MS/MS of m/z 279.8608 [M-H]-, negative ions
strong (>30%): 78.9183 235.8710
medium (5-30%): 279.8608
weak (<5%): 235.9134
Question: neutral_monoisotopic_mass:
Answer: 280.8687
Question: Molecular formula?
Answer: C6H5Br2NO2
Question: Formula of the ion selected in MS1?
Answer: C6H4Br2NO2-
Question: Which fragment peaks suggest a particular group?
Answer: 78.9183 = bromide
Question: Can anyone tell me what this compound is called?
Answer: 4,5-dibromo-1-methyl-1H-pyrrole-2-carboxylic acid
Question: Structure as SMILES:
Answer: Cn1c(C(=O)O)cc(Br)c1Br
Question: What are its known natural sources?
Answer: Agelas linnaei
Question: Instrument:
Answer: Orbitrap ID-X
Question: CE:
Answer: stepped or merged NCE 20/30/60
